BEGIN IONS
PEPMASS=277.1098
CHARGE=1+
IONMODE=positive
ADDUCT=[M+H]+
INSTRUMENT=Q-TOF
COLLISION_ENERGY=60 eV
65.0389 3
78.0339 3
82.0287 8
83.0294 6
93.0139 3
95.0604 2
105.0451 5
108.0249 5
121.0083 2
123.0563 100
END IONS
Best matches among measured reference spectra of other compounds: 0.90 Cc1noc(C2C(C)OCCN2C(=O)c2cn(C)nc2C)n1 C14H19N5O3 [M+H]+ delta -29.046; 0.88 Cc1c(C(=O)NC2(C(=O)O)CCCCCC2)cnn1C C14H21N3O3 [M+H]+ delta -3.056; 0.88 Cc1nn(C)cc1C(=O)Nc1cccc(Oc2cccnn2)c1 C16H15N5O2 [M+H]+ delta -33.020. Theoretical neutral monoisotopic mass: 276.1023. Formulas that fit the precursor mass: C14H17N2O2P (-0.9 ppm), C13H13FN4O2 (+1.0 ppm), C8H16F4N4S (-2.4 ppm), C8H19F2N2O4P (-9.2 ppm); 29 CHNOPSFCl formulas within 10 ppm. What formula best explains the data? C13H13FN4O2. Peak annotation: 108.0249 C6H3FN+; 105.0451 C6H5N2+. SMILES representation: Cc1c(C(=O)Nc2ccc(F)c(C(N)=O)c2)cnn1C.
